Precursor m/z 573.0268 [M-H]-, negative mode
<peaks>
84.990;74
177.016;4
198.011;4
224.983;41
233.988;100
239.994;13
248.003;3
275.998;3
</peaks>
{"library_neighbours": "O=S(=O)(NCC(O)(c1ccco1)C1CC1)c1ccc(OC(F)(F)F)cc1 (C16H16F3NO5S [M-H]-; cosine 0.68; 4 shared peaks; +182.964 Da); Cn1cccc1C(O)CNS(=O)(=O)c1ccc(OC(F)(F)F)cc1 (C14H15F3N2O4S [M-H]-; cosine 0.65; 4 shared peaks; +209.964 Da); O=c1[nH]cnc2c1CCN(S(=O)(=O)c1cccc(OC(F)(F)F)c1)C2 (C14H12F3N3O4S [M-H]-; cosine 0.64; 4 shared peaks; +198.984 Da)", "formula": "C24H19Cl2F3N2O5S", "fragments": "275.998 C14H8Cl2NO-; 84.990 CF3O-", "groups": "alcohol; sulfonamide; benzene ring; indole; trifluoromethyl; aryl chloride", "smiles": "O=S(=O)(NC1COCC(n2c3ccc(Cl)cc3c3cc(Cl)ccc32)C1O)c1ccc(OC(F)(F)F)cc1", "name": "Anticancer agent 7", "instrument": "Orbitrap ID-X", "collision_energy": "NCE 60"}
